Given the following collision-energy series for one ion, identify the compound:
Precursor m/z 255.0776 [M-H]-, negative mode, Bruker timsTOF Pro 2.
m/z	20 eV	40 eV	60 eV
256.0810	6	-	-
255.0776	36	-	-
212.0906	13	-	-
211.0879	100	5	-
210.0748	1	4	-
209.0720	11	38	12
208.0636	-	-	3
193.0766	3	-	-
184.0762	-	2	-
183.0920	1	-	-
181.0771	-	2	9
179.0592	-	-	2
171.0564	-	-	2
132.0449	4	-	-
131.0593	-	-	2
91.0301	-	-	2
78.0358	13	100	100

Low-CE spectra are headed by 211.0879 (C13H11N2O-); high-CE spectra are headed by 78.0358 (C5H4N-).
Formula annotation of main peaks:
211.0879 C13H11N2O-; 209.0720 C13H9N2O-; 78.0358 C5H4N-
Write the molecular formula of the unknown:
C14H12N2O3
In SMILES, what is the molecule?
Cc1ccc(NC(=O)c2cccnc2)c(C(=O)O)c1
Which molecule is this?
5-methyl-2-(pyridine-3-amido)benzoic acid
